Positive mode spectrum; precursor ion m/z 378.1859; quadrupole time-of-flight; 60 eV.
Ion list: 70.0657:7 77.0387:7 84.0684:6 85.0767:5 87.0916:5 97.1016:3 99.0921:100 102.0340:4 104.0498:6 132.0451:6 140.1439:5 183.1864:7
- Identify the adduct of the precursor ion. [M+H]+
- Formula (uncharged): C19H27N3O3S
- What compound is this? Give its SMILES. O=S(=O)(Cc1noc2ccccc12)N1CCN(CC2CCCCC2)CC1
